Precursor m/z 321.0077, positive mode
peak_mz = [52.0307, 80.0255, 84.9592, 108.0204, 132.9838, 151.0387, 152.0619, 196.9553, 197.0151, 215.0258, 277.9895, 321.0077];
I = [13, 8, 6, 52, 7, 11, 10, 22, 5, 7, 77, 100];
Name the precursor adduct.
[M+H]+
What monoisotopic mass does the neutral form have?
320.0007
Formulas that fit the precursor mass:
C16H10Cl2O3 (-0.9 ppm), C8H9F4N2O3PS (-1.1 ppm), C10H8O12 (-3.6 ppm), C17H5ClF4 (-3.6 ppm); 45 CHNOPSFCl formulas within 5 ppm
Give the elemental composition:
C16H10Cl2O3
Write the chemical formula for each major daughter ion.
277.9895 C14H8Cl2O2+
Identify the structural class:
Phenylpropanoids and polyketides / Flavonoids
Which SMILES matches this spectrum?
COc1ccc2c(=O)cc(-c3ccc(Cl)cc3Cl)oc2c1
Instrument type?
Orbitrap ID-X, MSn scans merged into one pseudo-MS2
Collision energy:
NCE 20/40/60 merged
